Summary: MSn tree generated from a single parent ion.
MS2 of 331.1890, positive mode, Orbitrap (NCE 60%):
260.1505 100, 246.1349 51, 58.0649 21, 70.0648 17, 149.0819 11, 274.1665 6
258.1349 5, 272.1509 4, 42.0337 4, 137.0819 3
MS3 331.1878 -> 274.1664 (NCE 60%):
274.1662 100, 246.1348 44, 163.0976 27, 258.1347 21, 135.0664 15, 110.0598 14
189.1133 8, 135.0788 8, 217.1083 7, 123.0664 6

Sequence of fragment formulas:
C16H23N6O2+ -(C2H3NO)-> C14H20N5O+
How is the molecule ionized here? [M+H]+. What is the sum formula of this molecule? C16H22N6O2. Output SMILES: CN1CCN(c2cc(N3CCC4(CNC(=O)C4)C3)ncn2)CC1=O.
